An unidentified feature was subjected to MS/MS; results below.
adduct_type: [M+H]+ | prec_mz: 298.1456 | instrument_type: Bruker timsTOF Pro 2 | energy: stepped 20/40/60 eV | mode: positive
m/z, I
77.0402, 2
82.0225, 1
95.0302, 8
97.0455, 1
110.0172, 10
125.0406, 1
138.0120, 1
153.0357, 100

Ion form [M+H]+; neutral M computed as 298.1456 - 1.0073 = 297.1383.
Even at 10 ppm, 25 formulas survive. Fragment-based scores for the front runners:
C12H21F2NO5 -1.5 ppm, 100%
C15H20FNO4 +2.3 ppm, 100%
C8H17F2N7O3 +7.5 ppm, 100%
Although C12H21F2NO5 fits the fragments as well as C15H20FNO4 does, the formula is C15H20FNO4 (+2.3 ppm, RDBE 6).
Proposed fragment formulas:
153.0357 C8H6FO2+, loss of C7H15NO2
110.0172 C6H3FO+, loss of C9H18NO3
95.0302 C6H4F+, loss of C9H17NO4
Fragment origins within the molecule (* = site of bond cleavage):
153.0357 *C(=O)c1ccc(OC)cc1F
110.0172 *Oc1ccc(*)c(F)c1
95.0302 *c1ccc(*)c(F)c1
Record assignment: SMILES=COc1ccc(C(=O)N(CC(=O)O)CC(C)(C)C)c(F)c1; formula=C15H20FNO4
